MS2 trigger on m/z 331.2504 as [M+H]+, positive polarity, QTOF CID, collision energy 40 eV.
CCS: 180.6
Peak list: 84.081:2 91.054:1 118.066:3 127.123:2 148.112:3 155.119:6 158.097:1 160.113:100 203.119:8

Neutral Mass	330.2420
Precursor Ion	C19H31N4O+
Fragments	203.119 C12H15N2O+; 160.113 C11H14N+; 155.119 C8H15N2O+; 118.066 C8H8N+
Diagnostic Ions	84.081 = tetrahydropyridinium (piperidine type)
Formula	C19H30N4O
Rdbe	7
Groups	tertiary amine, aniline nitrogen, urea, benzene ring, piperidine, pyrrolidine
Smiles	CN(C)C1CCCN(C(=O)NCc2ccccc2N2CCCC2)C1
